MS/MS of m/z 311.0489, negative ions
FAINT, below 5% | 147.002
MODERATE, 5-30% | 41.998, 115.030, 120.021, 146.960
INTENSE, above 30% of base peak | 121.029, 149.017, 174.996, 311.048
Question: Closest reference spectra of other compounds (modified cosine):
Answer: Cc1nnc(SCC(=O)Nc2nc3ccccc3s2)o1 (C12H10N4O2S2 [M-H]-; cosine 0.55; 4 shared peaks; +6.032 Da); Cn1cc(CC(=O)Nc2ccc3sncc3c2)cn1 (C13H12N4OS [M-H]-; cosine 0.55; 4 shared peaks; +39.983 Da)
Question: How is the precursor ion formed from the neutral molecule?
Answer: [M-H]-
Question: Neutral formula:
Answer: C16H12N2O3S
Question: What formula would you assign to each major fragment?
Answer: 174.996 C8H3N2OS-; 149.017 C7H5N2S-; 121.029 C7H5O2-; 120.021 C7H4O2-; 41.998 CNO-
Question: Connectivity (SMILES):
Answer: COC(=O)c1ccc(C(=O)Nc2ccc3scnc3c2)cc1
Question: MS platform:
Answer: Orbitrap ID-X
Question: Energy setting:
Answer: NCE 45
